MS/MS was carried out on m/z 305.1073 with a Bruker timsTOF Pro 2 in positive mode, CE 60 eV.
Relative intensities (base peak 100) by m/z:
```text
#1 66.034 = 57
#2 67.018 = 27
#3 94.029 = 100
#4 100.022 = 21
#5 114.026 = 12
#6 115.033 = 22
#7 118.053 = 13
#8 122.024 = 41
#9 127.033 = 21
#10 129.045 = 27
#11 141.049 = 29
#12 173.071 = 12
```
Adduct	[M+H]+
Formula	C14H16N4O2S
Smiles	Cc1csc(N2CCN(C(=O)c3cc[nH]c(=O)c3)CC2)n1
